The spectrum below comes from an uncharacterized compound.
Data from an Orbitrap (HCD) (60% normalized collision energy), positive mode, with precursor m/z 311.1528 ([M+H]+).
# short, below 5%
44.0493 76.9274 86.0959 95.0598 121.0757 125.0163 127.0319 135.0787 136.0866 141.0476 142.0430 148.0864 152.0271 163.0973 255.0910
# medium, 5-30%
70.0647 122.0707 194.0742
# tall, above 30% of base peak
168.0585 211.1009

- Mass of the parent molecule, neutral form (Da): 310.1463
- Peak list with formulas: 211.1009 C9H15N4S+; 194.0742 C9H12N3S+; 168.0585 C7H10N3S+; 163.0973 C8H11N4+; 122.0707 C6H8N3+; 86.0959 C5H12N+; 70.0647 C4H8N+
- Anyone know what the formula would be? C14H22N4O2S
- Double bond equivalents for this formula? 6
- Candidate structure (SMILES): CC(C)(C)OC(=O)N1CCN(c2ccnc(SC)n2)CC1
